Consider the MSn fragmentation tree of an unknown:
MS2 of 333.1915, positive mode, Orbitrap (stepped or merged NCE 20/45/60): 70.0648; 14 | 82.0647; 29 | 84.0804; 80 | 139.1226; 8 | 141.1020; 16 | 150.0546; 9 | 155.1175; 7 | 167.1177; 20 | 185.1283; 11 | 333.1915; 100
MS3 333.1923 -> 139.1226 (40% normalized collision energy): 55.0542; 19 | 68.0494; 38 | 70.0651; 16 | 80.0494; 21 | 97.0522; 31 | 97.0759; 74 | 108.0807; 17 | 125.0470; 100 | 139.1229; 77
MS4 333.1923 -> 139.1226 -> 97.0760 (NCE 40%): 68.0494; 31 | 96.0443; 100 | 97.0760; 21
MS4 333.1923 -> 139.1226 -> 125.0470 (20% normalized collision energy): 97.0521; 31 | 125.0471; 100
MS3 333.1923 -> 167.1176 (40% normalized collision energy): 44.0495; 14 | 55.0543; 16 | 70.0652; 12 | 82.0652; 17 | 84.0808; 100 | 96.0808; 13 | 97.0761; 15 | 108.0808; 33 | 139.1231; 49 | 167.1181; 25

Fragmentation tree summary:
C17H25N4O3+ -(C9H10N2O3)-> C8H15N2+ -(C3H6)-> C5H9N2+
C17H25N4O3+ -(C8H10N2O2)-> C9H15N2O+
adduct	[M+H]+
formula	C17H24N4O3
smiles	COc1cncc(C(=O)NC2CN(C3CCCN(C)C3=O)C2)c1C
